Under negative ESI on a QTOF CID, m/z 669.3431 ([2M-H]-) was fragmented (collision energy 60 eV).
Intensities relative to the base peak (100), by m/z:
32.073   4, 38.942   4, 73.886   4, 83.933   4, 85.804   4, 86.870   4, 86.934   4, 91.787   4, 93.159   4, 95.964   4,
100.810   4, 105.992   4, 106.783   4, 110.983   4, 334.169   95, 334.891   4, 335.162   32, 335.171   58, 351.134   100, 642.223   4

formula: C19H21N5O
smiles: Cc1cnn(C2CCN(C(=O)c3c[nH]nc3-c3ccccc3)CC2)c1
